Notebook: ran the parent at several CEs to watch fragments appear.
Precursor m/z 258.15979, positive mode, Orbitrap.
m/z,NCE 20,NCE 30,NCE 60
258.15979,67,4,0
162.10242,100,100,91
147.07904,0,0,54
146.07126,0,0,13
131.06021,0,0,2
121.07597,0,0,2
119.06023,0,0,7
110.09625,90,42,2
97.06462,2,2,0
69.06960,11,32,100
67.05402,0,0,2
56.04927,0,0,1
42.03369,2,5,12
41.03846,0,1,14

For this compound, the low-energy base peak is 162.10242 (C9H12N3+) and the high-energy base peak is 69.06960 (C5H9+).
ADDUCT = [M+H]+
FRAGMENTS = 162.10242 C9H12N3+, 147.07904 C8H9N3+, 146.07126 C8H8N3+, 110.09625 C7H12N+, 69.06960 C5H9+, 42.03369 C2H4N+, 41.03846 C3H5+
FORMULA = C15H19N3O
SMILES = CN(C(=O)C1CCCC1)c1nc2ccccc2n1C
NAME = N-methyl-N-(1-methyl-1H-1,3-benzodiazol-2-yl)cyclopentanecarboxamide
